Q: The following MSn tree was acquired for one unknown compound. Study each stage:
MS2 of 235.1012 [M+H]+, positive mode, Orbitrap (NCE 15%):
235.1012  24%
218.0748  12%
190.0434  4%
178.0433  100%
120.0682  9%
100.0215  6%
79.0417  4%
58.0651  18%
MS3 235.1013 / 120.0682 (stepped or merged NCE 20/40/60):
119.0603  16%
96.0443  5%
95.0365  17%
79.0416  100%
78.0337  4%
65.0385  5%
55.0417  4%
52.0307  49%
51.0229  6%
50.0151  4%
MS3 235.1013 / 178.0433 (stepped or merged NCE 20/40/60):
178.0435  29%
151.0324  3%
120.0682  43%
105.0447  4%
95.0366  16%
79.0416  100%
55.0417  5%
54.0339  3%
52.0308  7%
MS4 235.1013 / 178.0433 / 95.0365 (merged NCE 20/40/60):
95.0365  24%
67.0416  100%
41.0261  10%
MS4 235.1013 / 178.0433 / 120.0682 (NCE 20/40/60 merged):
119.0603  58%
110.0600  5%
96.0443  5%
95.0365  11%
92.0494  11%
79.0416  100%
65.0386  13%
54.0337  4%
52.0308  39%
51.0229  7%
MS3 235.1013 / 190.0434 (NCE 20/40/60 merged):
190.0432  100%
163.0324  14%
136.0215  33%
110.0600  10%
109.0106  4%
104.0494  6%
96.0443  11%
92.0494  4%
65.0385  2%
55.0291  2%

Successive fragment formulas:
C11H15N4S+, minus C4H7N2S gives C7H8N2+
C11H15N4S+, minus C3H7N gives C8H8N3S+, minus CNS gives C7H8N2+
C11H15N4S+, minus C2H7N gives C9H8N3S+
formula	C11H14N4S
smiles	CC(=NNC(=S)N1CCC1)c1ccccn1
